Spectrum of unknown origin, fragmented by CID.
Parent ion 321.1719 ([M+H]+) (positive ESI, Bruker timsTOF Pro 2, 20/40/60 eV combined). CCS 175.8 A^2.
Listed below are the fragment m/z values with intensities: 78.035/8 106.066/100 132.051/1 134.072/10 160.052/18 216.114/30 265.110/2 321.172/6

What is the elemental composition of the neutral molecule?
C19H20N4O
What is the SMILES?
O=C(CC1CC1)Nc1nc2ccccc2n1CCc1ccccn1
Identity:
2-cyclopropyl-N-{1-[2-(pyridin-2-yl)ethyl]-1H-1,3-benzodiazol-2-yl}acetamide
